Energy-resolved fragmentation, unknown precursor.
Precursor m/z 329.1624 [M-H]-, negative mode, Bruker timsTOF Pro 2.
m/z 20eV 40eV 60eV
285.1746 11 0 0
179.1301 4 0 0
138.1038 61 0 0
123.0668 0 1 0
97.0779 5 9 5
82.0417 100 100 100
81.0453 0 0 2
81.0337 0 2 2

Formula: C17H22N4O3
Smiles: CC(C)Cn1ncnc1CN1CCOc2ccccc2C1C(=O)O
